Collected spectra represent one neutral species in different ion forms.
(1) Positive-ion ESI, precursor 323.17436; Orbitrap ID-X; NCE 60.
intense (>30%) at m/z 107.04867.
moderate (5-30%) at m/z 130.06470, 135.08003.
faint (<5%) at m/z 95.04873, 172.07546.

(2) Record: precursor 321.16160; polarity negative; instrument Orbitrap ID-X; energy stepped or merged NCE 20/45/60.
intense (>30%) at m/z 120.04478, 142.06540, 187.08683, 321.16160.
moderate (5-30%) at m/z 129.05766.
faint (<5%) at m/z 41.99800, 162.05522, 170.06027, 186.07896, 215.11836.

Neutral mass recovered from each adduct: 322.1671 from 323.17436 as [M+H]+; 322.1689 from 321.16160 as [M-H]-.
Candidate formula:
C20H22N2O2
Product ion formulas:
from the [M+H]+ precursor, 135.08003 C9H11O+; 130.06470 C9H8N+; 107.04867 C7H7O+
Chemical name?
N-[(4-ETHOXYPHENYL)METHYL]-3-(1H-INDOL-4-YL)PROPANAMIDE
Inferred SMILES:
CCOc1ccc(CNC(=O)CCc2cccc3[nH]ccc23)cc1
